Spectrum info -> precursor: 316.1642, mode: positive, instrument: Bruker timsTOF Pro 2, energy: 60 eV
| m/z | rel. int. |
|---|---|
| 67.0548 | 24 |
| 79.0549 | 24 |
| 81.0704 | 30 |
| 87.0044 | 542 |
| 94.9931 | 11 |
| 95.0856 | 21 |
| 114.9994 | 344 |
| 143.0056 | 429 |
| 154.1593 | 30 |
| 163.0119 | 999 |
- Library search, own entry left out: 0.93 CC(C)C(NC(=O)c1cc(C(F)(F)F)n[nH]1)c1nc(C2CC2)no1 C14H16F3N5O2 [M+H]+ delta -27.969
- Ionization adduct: [M+H]+
- Exact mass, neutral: 315.1558
- Anyone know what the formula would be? C15H20F3N3O
- Tentative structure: O=C(c1cc(C(F)(F)F)n[nH]1)N1CCC2(CCCCC2)CC1
